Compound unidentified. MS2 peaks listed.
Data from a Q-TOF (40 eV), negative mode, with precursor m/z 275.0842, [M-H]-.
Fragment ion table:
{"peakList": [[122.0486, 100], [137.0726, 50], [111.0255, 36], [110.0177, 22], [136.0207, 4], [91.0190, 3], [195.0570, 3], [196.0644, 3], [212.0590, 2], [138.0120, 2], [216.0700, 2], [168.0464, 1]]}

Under [M-H]-, neutral M equals 275.0842 + 1.0073 = 276.0915 Da.
38 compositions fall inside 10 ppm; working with C14H13FN2O3 (+1.7 ppm; RDBE 9).
Assigned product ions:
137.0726 C7H9N2O-, loss of C7H3FO2
136.0207 C7H3FNO-, loss of C7H9NO2
122.0486 C6H6N2O-, loss of C8H6FO2
111.0255 C6H4FO-, loss of C8H8N2O2
110.0177 C6H3FO-, loss of C8H9N2O2
Pieces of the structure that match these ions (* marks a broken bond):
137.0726 *Nc1cc(C)cnc1OC
136.0207 *NC(=O)c1ccc(*)cc1F
111.0255 *c1ccc(O)cc1F
110.0177 *c1ccc(O)cc1F
Formula C14H13FN2O3 - structure COc1ncc(C)cc1NC(=O)c1ccc(O)cc1F.
